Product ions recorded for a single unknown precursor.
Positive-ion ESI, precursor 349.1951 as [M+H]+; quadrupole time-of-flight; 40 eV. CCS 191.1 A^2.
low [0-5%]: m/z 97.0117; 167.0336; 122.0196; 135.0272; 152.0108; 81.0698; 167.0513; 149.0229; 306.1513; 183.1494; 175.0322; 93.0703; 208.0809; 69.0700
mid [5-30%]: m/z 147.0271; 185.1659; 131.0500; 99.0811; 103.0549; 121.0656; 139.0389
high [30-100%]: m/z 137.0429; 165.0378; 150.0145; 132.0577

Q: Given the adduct [M+H]+, what is the neutral mass? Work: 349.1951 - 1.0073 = 348.1878 Da.
Searched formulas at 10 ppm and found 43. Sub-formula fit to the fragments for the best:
C19H28N2O2S +1.9 ppm, 96%
C14H29ClN6S +4.4 ppm, 81%
C12H25FN8OS +6.4 ppm, 86%
Note: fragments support C19H28N2O2S best. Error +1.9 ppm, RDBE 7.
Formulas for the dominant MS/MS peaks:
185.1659 C10H21N2O+, loss of C9H8OS
165.0378 C9H9OS+, loss of C10H20N2O
150.0145 C8H6OS+, loss of C11H23N2O
147.0271 C9H7S+, loss of C10H22N2O2
137.0429 C8H9S+, loss of C11H20N2O2
So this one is 1-[2-(5-methylthiophen-2-yl)cyclopropanecarbonyl]-4-[(oxan-4-yl)methyl]piperazine, C19H28N2O2S, with SMILES Cc1ccc(C2CC2C(=O)N2CCN(CC3CCOCC3)CC2)s1.
